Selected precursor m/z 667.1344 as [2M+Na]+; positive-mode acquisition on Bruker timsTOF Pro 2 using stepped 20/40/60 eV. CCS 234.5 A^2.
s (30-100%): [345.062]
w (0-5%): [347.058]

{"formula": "C15H15ClN2O4"}
